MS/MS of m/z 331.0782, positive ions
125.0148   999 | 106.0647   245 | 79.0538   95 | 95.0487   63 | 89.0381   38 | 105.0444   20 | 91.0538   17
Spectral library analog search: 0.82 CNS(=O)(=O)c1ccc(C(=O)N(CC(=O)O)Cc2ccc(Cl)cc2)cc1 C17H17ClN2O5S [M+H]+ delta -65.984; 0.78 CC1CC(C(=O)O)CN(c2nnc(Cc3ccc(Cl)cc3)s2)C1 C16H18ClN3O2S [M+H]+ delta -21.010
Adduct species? [M+H]+
Calculate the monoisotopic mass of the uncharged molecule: 330.0706
So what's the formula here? C16H15ClN4S
Proposed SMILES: N(Cc1ccccc1)n1cnnc1SCc1ccccc1Cl
Instrument: Orbitrap ID-X
Which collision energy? 60% (normalized)
